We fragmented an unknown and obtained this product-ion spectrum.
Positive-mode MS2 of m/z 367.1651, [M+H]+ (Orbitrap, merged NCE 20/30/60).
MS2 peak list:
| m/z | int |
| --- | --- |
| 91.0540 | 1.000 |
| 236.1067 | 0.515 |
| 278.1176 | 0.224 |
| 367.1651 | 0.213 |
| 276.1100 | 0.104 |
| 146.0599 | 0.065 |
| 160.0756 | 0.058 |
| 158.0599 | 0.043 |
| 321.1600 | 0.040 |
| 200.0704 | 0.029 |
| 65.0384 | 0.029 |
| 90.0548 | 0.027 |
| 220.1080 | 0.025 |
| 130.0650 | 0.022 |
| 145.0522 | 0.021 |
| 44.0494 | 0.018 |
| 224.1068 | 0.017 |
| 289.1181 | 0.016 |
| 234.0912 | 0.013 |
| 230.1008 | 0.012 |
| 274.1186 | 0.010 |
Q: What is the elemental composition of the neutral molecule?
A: C21H22N2O4
Q: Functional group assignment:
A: carboxylic acid, amide, benzene ring, indole
Q: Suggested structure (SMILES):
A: CC(NC(=O)CCn1ccc2ccc(OCc3ccccc3)cc21)C(=O)O
